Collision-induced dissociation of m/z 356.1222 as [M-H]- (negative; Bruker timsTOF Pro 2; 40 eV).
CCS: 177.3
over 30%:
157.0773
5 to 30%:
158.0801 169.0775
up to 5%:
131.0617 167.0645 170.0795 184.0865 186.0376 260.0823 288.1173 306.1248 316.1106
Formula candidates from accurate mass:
C19H17F2N3O2 (+1.7 ppm), C8H20ClF4N7O2 (-2.3 ppm), C17H25FNO2PS (-9.2 ppm); 78 CHNOPSFCl formulas within 10 ppm
Formula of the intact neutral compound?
C19H17F2N3O2
Formula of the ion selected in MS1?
C19H16F2N3O2-
Annotated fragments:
186.0376 C8H6F2NO2-; 169.0775 C11H9N2-; 157.0773 C10H9N2-; 131.0617 C8H7N2-
Structure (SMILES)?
O=C(c1cccc(OC(F)F)c1)N1CCCC1c1nc2ccccc2[nH]1
